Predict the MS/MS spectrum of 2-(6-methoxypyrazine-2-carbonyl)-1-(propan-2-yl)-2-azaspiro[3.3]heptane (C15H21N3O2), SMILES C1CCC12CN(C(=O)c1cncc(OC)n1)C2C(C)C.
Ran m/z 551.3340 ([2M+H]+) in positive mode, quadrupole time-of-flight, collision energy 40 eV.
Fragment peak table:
peak_mz: 276.1709 166.0618 123.1174 137.0356 154.0617 109.0395 81.0696 79.0544
abundance: 100 92 75 57 55 20 19 4
assignment: [C15H22N3O2+] [C7H8N3O2+] [C9H15+] [C6H5N2O2+] [C6H8N3O2+] [C5H5N2O+] [C6H9+] [C6H7+]
